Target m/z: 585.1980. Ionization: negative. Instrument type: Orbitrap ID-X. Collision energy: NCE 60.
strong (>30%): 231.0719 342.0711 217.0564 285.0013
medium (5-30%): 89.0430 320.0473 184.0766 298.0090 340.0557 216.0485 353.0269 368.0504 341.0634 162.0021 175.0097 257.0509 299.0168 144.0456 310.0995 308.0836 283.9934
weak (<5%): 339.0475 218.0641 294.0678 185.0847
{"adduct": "[M-H]-", "formula": "C34H35ClN2O3S", "class": "Quinolines and derivatives", "smiles": "CC(C)(C)Sc1c(CC(C)(C)C(=O)O)n(Cc2ccc(Cl)cc2)c2ccc(OCc3ccc4ccccc4n3)cc12", "name": "Quiflapon"}
